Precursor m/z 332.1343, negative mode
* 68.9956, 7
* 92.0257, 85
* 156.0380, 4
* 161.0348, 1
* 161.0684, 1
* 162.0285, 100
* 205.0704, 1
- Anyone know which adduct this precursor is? [M-H]-
- Neutral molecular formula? C13H18F3N5O2
- Fragment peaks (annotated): 162.0285 C5H3F3N3-; 156.0380 C6H4F2N3-; 92.0257 C4H2N3-; 68.9956 CF3-
- Proposed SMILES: COC1CNC(C(=O)NCCNc2nccc(C(F)(F)F)n2)C1
- Instrument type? Bruker timsTOF Pro 2
- CE: 60 eV
- CCS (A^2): 185.6
